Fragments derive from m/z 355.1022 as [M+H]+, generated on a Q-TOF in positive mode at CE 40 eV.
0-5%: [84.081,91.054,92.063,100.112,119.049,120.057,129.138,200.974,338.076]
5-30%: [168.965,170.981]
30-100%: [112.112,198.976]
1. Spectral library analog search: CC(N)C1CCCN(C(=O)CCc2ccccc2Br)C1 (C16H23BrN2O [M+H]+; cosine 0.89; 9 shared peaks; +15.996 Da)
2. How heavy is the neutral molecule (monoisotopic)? 354.0943
3. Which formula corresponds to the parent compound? C16H23BrN2O2
4. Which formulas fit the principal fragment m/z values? 198.976 C8H8BrO+, 168.965 C7H6Br+, 112.112 C7H14N+
5. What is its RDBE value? 6
6. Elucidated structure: COc1ccc(Br)cc1CC(=O)N1CCCC(C(C)N)C1
